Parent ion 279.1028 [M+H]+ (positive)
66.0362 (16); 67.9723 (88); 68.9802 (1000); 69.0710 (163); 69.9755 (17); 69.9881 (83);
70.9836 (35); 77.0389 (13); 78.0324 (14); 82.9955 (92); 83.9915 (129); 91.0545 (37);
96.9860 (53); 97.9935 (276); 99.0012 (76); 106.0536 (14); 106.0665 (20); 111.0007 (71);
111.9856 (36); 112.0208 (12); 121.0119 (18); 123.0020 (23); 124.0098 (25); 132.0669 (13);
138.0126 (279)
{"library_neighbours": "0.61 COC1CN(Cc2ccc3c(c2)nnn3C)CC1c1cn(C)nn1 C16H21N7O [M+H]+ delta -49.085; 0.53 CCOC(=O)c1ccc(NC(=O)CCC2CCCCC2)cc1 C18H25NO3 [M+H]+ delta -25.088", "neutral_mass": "278.0950", "candidate_formulas": "C11H14N6OS (+2.0 ppm), C8H15FN6O2S (-2.2 ppm), C13H20F2S2 (-6.9 ppm), C15H18O3S (-7.7 ppm); 32 CHNOPSFCl formulas within 10 ppm", "formula": "C11H14N6OS", "precursor_ion": "C11H15N6OS+", "smiles": "CC(C(=O)NCc1nc(-c2nn[nH]n2)cs1)C1CC1", "instrument": "Bruker timsTOF Pro 2", "collision_energy": "60 eV", "ccs": "165.0"}
